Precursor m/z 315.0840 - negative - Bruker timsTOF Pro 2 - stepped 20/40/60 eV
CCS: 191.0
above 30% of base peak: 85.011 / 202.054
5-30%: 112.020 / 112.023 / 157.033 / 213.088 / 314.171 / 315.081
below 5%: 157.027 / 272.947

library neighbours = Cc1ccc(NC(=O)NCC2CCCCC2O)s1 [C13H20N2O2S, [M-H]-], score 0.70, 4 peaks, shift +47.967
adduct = [M-H]-
candidate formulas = C13H20N2O3S2 (-0.8 ppm), C14H21O4PS (+4.6 ppm), C13H17FN2O4S (+6.2 ppm), C16H16N2O3S (+9.8 ppm); 64 CHNOPSFCl formulas within 10 ppm
formula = C13H20N2O3S2
precursor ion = C13H19N2O3S2-
smiles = CCc1ncsc1C(=O)NC1CCC(S(C)(=O)=O)CC1
name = 4-ethyl-N-(4-methanesulfonylcyclohexyl)-1,3-thiazole-5-carboxamide
